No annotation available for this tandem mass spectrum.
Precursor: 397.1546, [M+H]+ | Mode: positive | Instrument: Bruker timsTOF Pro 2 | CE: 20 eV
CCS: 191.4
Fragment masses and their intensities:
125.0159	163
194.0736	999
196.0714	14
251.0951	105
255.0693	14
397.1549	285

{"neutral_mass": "396.1465", "precursor_ion": "C20H22ClN6O+", "fragments": "251.0951 C13H16ClN2O+; 194.0736 C11H13ClN+; 125.0159 C7H6Cl+", "diagnostic_ions": "125.0159 = chlorobenzyl", "formula": "C20H21ClN6O", "rdbe": "13", "groups": "amide; tertiary amine; benzene ring; pyrrolidine; aryl chloride", "smiles": "O=C(NCc1nnnn1-c1ccccc1)C1CCCN1Cc1ccc(Cl)cc1"}
